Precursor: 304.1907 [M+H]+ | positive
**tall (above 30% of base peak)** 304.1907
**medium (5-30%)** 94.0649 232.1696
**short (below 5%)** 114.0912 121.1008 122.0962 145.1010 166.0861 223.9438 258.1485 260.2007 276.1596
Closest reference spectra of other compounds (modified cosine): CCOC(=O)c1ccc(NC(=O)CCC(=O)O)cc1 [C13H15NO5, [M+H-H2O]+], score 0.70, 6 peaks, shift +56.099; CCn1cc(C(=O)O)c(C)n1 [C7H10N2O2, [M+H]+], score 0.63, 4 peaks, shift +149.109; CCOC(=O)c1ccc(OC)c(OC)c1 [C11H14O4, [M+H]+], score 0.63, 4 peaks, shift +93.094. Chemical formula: C18H25NO3. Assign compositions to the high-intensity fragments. 232.1696 C15H22NO+; 166.0861 C9H12NO2+; 122.0962 C8H12N+; 94.0649 C6H8N+. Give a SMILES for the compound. CCOC(=O)c1ccc(NC(=O)CCC2CCCCC2)cc1. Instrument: Orbitrap ID-X. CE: NCE 20%.
